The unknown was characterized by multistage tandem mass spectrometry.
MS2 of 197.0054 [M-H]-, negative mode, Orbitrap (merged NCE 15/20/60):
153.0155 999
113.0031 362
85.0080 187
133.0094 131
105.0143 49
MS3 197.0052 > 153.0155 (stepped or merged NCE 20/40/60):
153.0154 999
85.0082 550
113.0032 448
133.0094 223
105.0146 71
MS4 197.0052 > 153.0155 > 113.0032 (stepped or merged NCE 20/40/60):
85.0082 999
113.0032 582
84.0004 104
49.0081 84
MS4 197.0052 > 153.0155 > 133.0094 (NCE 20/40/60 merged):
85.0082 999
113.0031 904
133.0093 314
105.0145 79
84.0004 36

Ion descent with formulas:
C9H3F2O3- -(CO2)-> C8H3F2O- -(F2H2)-> C8HO-
C9H3F2O3- -(CO2)-> C8H3F2O- -(FH)-> C8H2FO-
FORMULA	C9H4F2O3
SMILES	c1(F)cc(F)cc2occ(C(=O)O)c12
